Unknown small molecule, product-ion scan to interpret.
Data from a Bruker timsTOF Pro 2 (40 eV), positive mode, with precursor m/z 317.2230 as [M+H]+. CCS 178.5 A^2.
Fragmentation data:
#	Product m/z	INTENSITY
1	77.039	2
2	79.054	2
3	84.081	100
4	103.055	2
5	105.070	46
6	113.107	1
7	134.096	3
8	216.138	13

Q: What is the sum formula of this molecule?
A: C19H28N2O2
Q: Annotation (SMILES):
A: CC(C(=O)N1CCCC(NC2CCOCC2)C1)c1ccccc1
